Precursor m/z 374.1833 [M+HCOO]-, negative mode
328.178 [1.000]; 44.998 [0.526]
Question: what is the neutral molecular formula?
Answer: C17H23N5O2
Question: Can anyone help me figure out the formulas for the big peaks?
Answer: 328.178 C17H22N5O2-
Question: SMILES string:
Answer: n1cc(C2OCCC2NC(=O)c2ccnc(N(C)C)c2)c(C)n1C
Question: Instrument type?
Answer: Orbitrap ID-X
Question: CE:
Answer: NCE 15%
